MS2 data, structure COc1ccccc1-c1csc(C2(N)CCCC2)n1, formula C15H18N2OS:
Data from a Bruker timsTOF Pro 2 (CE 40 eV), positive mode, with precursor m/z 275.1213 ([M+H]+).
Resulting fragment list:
91.0548	93	C7H7+
121.0657	81
150.0142	999
165.0370	341
177.0244	201	C9H7NOS+
192.0471	138	C10H10NOS+
196.0757	181
210.0915	241
228.0486	361	C13H10NOS+
242.0636	734	C14H12NOS+
243.0710	787	C14H13NOS+
258.0956	454	C15H16NOS+
